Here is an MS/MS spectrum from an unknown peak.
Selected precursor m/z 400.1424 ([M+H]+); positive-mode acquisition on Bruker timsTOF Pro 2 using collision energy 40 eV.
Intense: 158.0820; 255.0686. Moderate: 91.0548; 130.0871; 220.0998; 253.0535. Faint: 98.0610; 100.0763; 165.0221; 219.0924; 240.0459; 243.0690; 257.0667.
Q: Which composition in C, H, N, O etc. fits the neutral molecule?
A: C21H22ClN3O3
Q: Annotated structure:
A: n1c(CN2CC(OC)CC2C(=O)O)n(Cc2ccccc2)c2ccc(Cl)cc12
